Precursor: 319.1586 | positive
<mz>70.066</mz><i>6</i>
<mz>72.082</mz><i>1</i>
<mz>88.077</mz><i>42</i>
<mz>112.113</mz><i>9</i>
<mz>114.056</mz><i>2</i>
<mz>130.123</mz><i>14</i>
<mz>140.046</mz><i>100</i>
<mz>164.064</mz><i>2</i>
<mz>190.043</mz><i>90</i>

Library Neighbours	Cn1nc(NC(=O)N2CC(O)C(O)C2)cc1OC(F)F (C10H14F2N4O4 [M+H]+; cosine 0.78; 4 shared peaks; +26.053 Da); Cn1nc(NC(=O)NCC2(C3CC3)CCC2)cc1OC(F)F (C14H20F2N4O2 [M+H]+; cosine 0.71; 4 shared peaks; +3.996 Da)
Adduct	[M+H]+
Candidate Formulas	C16H22N4OS (-0.3 ppm), C13H20F2N4O3 (+3.1 ppm), C11H17F3N8 (-4.7 ppm); 33 CHNOPSFCl formulas within 10 ppm
Formula	C13H20F2N4O3
Fragments	190.043 C6H6F2N3O2+, 130.123 C7H16NO+, 112.113 C7H14N+, 88.077 C4H10NO+, 70.066 C4H8N+
Name	rac-(2R,7S)-N-[5-(difluoromethoxy)-1-methyl-1H-pyrazol-3-yl]-2,7-dimethyl-1,4-oxazepane-4-carboxamide
Smiles	CC1CCN(C(=O)Nc2cc(OC(F)F)n(C)n2)CC(C)O1
Instrument	Bruker timsTOF Pro 2
Collision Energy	40 eV
Ccs	174.0
